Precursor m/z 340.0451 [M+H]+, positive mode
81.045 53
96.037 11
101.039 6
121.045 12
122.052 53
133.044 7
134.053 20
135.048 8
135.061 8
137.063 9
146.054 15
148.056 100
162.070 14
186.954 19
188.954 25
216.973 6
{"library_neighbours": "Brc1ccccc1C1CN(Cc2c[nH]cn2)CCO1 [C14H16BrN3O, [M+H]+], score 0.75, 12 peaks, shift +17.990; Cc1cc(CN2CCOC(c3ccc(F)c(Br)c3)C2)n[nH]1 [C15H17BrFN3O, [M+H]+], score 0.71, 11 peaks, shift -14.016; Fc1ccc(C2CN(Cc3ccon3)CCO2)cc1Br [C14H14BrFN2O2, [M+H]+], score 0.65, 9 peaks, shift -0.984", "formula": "C14H15BrFN3O", "smiles": "c1c(C2CN(Cc3ncc[nH]3)CCO2)ccc(F)c1Br", "instrument": "Bruker timsTOF Pro 2", "collision_energy": "60 eV", "ccs": "171.6"}
